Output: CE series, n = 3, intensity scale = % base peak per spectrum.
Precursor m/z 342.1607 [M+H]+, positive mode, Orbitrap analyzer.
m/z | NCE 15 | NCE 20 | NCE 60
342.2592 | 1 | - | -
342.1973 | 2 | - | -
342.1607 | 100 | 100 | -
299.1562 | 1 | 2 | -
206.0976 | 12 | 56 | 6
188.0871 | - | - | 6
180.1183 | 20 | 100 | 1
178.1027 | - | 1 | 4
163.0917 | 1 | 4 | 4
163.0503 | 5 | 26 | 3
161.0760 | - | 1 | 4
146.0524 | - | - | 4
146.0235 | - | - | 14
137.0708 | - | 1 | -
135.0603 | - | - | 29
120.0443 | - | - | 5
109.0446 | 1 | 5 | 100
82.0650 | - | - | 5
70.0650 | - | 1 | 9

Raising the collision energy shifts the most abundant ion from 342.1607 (C19H21FN3O2+) to 109.0446 (C7H6F+).
Q: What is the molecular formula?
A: C19H20FN3O2
Q: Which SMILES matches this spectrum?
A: c1cc(F)ccc1CC1CCCN1C(=O)Nc1ccc(C(N)=O)cc1
